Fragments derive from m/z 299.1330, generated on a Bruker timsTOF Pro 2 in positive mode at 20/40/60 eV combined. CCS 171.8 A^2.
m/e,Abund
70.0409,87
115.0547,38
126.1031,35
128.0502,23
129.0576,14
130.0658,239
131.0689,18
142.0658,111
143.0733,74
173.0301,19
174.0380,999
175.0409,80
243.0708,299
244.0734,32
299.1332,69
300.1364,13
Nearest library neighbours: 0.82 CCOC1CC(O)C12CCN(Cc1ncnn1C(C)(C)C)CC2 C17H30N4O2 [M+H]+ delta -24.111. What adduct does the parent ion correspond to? [M+H]+. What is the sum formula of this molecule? C16H18N4S. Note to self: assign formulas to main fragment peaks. 243.0708 C12H11N4S+; 174.0380 C10H8NS+; 130.0658 C9H8N+. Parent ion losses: C4H8 (butene) to 243.0708. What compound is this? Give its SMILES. S(Cc1cnc2ccccc2c1)c1nncn1C(C)(C)C.
